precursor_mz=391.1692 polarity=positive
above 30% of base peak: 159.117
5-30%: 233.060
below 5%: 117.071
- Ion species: [M+H]+
- What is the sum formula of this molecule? C20H26N2O4S
- Identify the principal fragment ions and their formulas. 159.117 C12H15+, 117.071 C9H9+
- From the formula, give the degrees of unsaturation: 9
- Notes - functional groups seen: amide, sulfonamide, benzene ring, furan
- Resolved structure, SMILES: S(=O)(=O)(c1cc(C(=O)NC2CCc3ccc(C(C)C)cc32)c(C)o1)N(C)C
- Instrument: Bruker timsTOF Pro 2
- CE: 20 eV
- Collision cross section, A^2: 201.9
